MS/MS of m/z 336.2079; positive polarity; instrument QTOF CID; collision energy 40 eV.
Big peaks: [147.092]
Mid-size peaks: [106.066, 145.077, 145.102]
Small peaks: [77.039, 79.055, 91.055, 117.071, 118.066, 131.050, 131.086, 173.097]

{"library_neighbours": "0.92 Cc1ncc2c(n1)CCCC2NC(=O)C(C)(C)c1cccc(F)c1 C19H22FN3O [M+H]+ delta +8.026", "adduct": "[M+H]+", "candidate_formulas": "C21H25N3O (+2.6 ppm), C11H26FN9S (-2.9 ppm), C15H27F2N3O3 (-4.3 ppm); 19 CHNOPSFCl formulas within 10 ppm", "formula": "C21H25N3O", "precursor_ion": "C21H26N3O+", "fragments": "147.092 C9H11N2+, 145.102 C11H13+, 145.077 C9H9N2+, 106.066 C7H8N+, 91.055 C7H7+", "groups": "amide; benzene ring; pyrimidine", "smiles": "c1ccc(CCC2(C(=O)NC3CCCc4nc(C)ncc43)CC2)cc1"}
